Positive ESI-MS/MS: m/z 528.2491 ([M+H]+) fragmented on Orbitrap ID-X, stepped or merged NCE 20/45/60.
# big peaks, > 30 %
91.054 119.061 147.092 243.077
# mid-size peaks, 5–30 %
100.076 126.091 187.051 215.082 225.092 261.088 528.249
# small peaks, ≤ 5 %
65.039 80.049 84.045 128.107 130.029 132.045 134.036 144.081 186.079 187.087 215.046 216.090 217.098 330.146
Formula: C31H33N3O5
Smiles: Cc1cc(C(O)=C2C(=O)C(=O)N(CCCN3CCOCC3)C2c2ccncc2)ccc1OCc1ccccc1
